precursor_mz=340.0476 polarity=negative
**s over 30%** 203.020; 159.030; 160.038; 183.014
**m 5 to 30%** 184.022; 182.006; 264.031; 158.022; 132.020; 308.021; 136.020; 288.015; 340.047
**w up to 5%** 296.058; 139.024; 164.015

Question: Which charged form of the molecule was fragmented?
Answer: [M-H]-
Question: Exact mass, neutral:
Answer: 341.0545
Question: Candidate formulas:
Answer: C12H14F3NO5S (+1.2 ppm), C9H19Cl2F2N3O2S (+1.7 ppm), C13H13FN3O5P (-8.2 ppm), C8H16ClF3N3O4P (+8.7 ppm); 96 CHNOPSFCl formulas within 10 ppm
Question: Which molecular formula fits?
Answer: C12H14F3NO5S
Question: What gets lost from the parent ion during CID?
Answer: CH4O (methanol) to 308.021
Question: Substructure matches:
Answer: carboxylic acid; methoxy; aniline nitrogen; sulfonamide; benzene ring; trifluoromethyl
Question: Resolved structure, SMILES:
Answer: COC(C)CS(=O)(=O)Nc1ccc(C(=O)O)c(C(F)(F)F)c1
Question: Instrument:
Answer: Bruker timsTOF Pro 2
Question: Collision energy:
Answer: 40 eV
Question: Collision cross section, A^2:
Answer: 167.8
